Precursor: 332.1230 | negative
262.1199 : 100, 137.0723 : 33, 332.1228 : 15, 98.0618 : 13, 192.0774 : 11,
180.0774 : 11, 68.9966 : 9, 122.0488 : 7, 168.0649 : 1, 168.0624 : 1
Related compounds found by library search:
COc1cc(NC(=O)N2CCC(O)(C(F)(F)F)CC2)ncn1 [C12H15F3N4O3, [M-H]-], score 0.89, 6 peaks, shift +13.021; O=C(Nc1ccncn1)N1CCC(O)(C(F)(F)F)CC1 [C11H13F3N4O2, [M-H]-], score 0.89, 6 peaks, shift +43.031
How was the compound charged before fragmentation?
[M-H]-
Candidate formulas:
C9H24N3O8P (+0.5 ppm), C14H18F3N3O3 (+0.8 ppm), C17H20FN3OS (-2.5 ppm), C11H20ClN7O3 (-4.0 ppm); 52 CHNOPSFCl formulas within 10 ppm
Composition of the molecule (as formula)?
C14H18F3N3O3
Double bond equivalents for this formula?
6
Which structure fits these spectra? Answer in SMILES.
COc1ncc(C)cc1NC(=O)N1CCC(O)(C(F)(F)F)CC1
Which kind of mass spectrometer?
Bruker timsTOF Pro 2
Collision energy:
20 eV
Collision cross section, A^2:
175.5
